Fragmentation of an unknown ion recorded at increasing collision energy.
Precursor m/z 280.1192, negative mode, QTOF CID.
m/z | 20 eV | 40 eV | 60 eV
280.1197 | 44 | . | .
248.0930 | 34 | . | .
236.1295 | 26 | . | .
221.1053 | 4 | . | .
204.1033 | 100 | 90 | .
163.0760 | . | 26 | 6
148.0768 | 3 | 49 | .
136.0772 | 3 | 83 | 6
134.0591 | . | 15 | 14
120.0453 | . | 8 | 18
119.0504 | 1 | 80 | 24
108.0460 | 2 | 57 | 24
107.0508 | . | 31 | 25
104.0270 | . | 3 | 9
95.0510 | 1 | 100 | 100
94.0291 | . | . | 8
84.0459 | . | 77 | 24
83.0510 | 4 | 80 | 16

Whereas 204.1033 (C12H14NO2-) is the most intense fragment under gentle conditions, 95.0510 (C6H7O-) prevails under harsh ones.
Anyone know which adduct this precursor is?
[M-H]-
Which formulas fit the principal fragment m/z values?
248.0930 C13H14NO4-; 236.1295 C13H18NO3-; 204.1033 C12H14NO2-; 163.0760 C10H11O2-; 148.0768 C9H10NO-; 136.0772 C8H10NO-; 120.0453 C7H6NO-; 119.0504 C8H7O-
Suggest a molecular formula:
C14H19NO5
Annotation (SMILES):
CCc1ccc(C(COC)NC(=O)C2CC2C(=O)O)o1
